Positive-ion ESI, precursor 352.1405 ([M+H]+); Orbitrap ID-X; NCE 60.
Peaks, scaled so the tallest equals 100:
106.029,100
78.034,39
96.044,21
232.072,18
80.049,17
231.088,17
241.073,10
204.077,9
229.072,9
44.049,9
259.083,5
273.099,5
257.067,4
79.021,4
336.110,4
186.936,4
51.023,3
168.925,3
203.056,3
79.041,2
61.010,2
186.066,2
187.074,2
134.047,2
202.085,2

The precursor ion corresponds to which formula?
C18H18N5O3+
Formula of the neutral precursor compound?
C18H17N5O3
Output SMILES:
COc1ccc2c3n(c(=NC(=O)c4cccnc4)nc2c1OC)CCN3
So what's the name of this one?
PIK-90
